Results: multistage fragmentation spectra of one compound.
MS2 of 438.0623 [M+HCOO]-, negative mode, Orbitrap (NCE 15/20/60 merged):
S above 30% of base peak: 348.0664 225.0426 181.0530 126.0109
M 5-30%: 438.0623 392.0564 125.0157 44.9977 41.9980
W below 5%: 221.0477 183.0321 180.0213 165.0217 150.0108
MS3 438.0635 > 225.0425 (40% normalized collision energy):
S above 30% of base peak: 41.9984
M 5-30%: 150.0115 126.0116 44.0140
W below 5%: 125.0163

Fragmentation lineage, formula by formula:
C19H18Cl2N3O5- -(C9H8ClNO3)-> C10H10ClN2O2-
Formula	C18H17Cl2N3O3
Smiles	O=C(NCc1ccc(Cl)cc1)NCC1CN(c2ccc(Cl)cc2)C(=O)O1
